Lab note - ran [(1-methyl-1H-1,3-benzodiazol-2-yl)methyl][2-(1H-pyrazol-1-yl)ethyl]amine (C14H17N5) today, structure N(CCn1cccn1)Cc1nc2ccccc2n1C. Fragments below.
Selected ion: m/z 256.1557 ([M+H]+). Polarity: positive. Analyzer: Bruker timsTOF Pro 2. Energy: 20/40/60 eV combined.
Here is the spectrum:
                   M/Z    RelativeIntensity %
---------------------------------------------
               77.0387                      6
               92.0497                      9
              103.0419                      5
              104.0490                      3
              117.0573                      2
              118.0653                      3
              119.0619                      2
              124.0872                      7
              128.0497                      4
              129.0453                      2
              133.0764                     28
              145.0765                    100
              188.1188                      3
              256.1562                     20
